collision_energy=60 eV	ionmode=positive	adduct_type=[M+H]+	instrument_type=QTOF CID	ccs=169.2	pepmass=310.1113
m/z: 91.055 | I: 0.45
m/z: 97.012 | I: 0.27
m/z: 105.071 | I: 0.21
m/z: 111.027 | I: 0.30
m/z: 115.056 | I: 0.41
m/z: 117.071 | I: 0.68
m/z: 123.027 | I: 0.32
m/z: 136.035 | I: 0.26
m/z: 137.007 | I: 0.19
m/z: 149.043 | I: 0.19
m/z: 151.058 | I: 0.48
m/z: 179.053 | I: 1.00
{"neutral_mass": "309.1035", "precursor_ion": "C15H20NO4S+", "fragments": "179.053 C10H11OS+; 151.058 C9H11S+; 123.027 C7H7S+", "formula": "C15H19NO4S", "rdbe": "7", "groups": "carboxylic acid, amide, morpholine, thiophene", "smiles": "CC1CCc2c(C(=O)N3CCOC(C(=O)O)C3)csc2C1"}
